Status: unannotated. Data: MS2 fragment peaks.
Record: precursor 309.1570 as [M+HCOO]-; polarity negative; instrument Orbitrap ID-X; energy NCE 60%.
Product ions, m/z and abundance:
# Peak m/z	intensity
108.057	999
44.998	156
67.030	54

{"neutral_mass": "264.1586", "formula": "C13H20N4O2", "rdbe": "6", "groups": "urea, pyrimidine", "smiles": "Cc1nccc(NC(=O)NC(C)C2CCOCC2)n1", "name": "3-(2-methylpyrimidin-4-yl)-1-[1-(oxan-4-yl)ethyl]urea"}
